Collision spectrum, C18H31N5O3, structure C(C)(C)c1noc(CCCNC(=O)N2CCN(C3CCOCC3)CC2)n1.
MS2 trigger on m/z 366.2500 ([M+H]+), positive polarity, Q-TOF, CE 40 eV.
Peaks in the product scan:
87.093 10 C4H11N2+
99.092 13 C5H11N2+
113.072 2 C5H9N2O+
153.103 5 C8H13N2O+
171.150 100 C9H19N2O+
196.109 3 C9H14N3O2+
197.128 4 C10H17N2O2+
Ion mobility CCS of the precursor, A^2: 181.9
